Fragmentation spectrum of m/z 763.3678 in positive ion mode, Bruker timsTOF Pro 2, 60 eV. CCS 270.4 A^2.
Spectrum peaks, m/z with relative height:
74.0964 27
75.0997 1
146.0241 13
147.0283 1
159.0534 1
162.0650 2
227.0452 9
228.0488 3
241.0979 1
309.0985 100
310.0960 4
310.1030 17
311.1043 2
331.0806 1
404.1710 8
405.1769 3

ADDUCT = [2M+H]+
FORMULA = C20H23N5O3
FRAGMENTS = 309.0985 C16H13N4O3+; 227.0452 C12H7N2O3+; 146.0241 C8H4NO2+; 74.0964 C4H12N+
SMILES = O=C(Nc1ccccc1C(=O)N(CC)CC)c1cc(Cn2cc(C)cn2)on1
